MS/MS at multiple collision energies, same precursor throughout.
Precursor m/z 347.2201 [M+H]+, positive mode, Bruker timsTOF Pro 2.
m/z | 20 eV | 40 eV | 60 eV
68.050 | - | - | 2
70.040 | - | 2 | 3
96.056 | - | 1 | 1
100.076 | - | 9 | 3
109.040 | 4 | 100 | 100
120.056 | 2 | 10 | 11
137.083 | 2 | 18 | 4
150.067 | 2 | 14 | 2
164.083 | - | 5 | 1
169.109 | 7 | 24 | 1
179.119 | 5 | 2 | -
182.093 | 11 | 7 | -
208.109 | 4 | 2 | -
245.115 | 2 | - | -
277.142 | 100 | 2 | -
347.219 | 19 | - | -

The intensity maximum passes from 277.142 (C12H17N6O2+) at low energy to 109.040 (C5H5N2O+) at high energy.
Predicted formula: C17H26N6O2. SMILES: C(C)C(CC)n1nc(C)cc1C(=O)N1CC(OC)CC1c1ncn[nH]1.
